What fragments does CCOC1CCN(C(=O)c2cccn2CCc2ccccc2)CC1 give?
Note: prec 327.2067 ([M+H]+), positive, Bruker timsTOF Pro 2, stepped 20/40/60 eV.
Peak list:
**HIGH, over 30%** 198.092 [C13H12NO+] 105.070 [C8H9+]
**MID, 5 to 30%** 131.050 170.097 [C12H12N+] 327.207 [C20H27N2O2+] 103.055 [C8H7+] 180.081 [C13H10N+] 168.081 [C12H10N+] 80.050 [C5H6N+] 77.039 [C6H5+]
**LOW, up to 5%** 79.054 [C6H7+] 153.070 [C12H9+] 156.102 [C8H14NO2+] 155.073 128.050 154.067
CCS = 178.0
